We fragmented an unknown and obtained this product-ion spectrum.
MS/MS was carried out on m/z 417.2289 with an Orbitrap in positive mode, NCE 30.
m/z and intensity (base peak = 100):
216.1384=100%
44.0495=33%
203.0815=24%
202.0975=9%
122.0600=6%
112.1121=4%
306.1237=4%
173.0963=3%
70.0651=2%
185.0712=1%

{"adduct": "[M+H]+", "precursor_ion": "C25H29N4O2+", "fragments": "306.1237 C18H16N3O2+, 216.1384 C14H18NO+, 202.0975 C11H12N3O+, 122.0600 C7H8NO+, 112.1121 C7H14N+, 44.0495 C2H6N+", "formula": "C25H28N4O2", "rdbe": "14", "smiles": "Cc1[nH]c(-c2ccccc2)nc1C(=O)NC1CC2(CCN(C)CC2)Oc2ccccc21"}
